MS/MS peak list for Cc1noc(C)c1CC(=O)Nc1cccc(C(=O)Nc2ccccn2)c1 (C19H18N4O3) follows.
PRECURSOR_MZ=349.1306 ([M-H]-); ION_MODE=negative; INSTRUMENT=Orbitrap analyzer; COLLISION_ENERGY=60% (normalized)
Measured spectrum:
High (>30%)	41.998 [CNO-], 69.034, 83.050, 92.050 [C6H6N-], 110.061 [C6H8NO-]
Mid (5-30%)	41.003 [C2HO-], 44.998, 57.034, 66.034 [C4H4N-], 67.018 [C4H3O-], 68.050 [C4H6N-], 93.045 [C5H5N2-], 94.029 [C5H4NO-], 108.045 [C6H6NO-], 119.024 [C6H3N2O-], 144.056, 169.076 [C11H9N2-], 212.082 [C12H10N3O-], 238.061 [C13H8N3O2-]
